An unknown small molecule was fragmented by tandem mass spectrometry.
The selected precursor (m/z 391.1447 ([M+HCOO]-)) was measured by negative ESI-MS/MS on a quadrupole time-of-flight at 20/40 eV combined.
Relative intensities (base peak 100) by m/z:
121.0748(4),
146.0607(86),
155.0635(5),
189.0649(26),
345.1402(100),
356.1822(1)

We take [M+HCOO]-, so the intact neutral weighs 391.1447 - 44.9982 = 346.1465 Da.
Mass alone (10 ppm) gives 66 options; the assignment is C17H22N4O2S, error +0.4 ppm, RDBE 9.
Product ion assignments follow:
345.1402 C17H21N4O2S-, loss of formic acid from the adduct (CH2O2)
155.0635 C7H11N2S-, loss of C11H12N2O4
146.0607 C9H8NO-, loss of C9H15N3O3S
It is 3-[2-({[1-(2-ethyl-1,3-thiazol-4-yl)ethyl]carbamoyl}amino)ethyl]benzamide, C17H22N4O2S; SMILES string C(N)(=O)c1cccc(CCNC(=O)NC(C)c2csc(CC)n2)c1.
